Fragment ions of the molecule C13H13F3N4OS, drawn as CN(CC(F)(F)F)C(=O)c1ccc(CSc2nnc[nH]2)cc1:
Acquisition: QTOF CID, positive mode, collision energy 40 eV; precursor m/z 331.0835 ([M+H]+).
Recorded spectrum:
m/z = 202.084; 118.042; 230.079; 90.046; 105.070; 173.058; 91.054; 149.006; 133.089; 123.061; 89.038; 131.050; 105.034; 153.051; 160.076; 103.055
RelativeIntensity = 100; 95; 36; 26; 20; 18; 15; 15; 7; 7; 4; 3; 3; 3; 2; 2
CCS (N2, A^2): 169.1
